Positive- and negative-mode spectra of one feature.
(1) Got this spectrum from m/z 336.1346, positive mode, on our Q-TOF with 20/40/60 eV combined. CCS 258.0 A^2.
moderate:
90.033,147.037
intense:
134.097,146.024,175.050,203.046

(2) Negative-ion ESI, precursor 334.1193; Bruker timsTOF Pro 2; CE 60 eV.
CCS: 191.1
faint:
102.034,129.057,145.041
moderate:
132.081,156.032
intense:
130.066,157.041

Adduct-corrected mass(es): 335.1273 from 336.1346 as [M+H]+; 335.1266 from 334.1193 as [M-H]-.
Empirical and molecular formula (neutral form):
C19H17N3O3
Which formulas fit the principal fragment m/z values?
from the [M+H]+ precursor, 203.046 C10H7N2O3+, 175.050 C9H7N2O2+, 146.024 C8H4NO2+, 134.097 C9H12N+
Top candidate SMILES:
Cc1cccc2c1CCN2C(=O)Cn1c(=O)[nH]c2ccccc2c1=O
